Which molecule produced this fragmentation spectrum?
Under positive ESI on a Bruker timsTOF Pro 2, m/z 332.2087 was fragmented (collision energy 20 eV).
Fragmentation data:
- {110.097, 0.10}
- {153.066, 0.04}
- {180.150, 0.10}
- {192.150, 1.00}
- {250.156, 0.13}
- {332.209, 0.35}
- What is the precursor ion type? [M+H]+
- what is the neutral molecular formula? C17H25N5O2
- Putative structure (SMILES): Cc1cnn(CC2CCCCN2CCC(=O)Nc2cc(C)on2)c1
